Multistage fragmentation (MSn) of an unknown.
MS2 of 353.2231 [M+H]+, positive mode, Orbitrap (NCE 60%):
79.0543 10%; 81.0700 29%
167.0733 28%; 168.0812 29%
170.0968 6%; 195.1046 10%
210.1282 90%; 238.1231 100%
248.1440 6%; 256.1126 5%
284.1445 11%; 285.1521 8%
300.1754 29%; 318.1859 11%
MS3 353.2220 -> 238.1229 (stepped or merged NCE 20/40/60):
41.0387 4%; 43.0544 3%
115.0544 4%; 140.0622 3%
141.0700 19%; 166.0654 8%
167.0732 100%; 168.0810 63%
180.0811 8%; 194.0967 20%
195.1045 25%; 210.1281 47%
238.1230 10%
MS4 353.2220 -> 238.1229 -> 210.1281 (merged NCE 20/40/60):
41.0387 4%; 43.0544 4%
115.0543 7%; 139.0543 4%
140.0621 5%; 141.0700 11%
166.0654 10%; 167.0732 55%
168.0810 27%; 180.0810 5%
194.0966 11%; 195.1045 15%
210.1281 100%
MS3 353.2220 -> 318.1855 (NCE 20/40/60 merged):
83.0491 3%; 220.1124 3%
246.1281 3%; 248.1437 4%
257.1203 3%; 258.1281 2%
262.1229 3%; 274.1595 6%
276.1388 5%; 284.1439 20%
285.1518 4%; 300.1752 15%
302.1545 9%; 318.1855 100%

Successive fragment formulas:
C22H29N2O2+ -(C6H13NO)-> C16H16NO+ -(CO)-> C15H16N+
C22H29N2O2+ -(H5NO)-> C22H24NO+
Write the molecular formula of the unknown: C22H28N2O2. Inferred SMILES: CC(C)c1ccc(-c2ccc(NC3CCC(O)CC3)c(C(N)=O)c2)cc1. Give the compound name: Grp94 Inhibitor-1.
